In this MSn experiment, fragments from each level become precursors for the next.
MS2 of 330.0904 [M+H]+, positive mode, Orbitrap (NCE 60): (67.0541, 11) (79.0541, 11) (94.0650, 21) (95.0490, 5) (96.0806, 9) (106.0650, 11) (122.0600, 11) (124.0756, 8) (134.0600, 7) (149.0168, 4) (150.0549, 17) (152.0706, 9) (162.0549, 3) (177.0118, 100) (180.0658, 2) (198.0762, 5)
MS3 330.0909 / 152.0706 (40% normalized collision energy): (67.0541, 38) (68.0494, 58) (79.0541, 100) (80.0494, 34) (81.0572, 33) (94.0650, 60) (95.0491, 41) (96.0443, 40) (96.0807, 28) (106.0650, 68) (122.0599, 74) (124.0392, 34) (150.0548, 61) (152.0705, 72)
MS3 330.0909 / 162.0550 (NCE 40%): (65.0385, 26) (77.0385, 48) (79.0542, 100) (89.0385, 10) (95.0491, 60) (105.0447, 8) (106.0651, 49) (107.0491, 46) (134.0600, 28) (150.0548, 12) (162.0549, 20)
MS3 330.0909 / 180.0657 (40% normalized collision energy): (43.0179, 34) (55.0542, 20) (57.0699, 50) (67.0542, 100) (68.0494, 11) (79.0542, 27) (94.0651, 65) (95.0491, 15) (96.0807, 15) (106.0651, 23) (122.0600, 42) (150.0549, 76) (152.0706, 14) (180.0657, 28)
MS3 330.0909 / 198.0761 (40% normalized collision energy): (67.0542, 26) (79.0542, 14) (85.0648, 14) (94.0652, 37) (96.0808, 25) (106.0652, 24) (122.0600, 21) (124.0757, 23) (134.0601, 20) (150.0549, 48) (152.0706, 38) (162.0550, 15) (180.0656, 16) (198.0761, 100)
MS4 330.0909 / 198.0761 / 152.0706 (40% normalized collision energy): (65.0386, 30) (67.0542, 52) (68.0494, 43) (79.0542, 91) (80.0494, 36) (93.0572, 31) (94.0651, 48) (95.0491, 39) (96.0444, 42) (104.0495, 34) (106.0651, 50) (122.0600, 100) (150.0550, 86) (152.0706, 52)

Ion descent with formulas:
C16H16N3O3S+, minus C8H6N2OS gives C8H10NO2+
C16H16N3O3S+, minus C7H8N2OS gives C9H8NO2+
C16H16N3O3S+, minus C7H6N2S gives C9H10NO3+
formula	C16H15N3O3S
smiles	c1(C2CCOCC2)nc(C(=O)Nc2ccc3ncsc3c2)co1
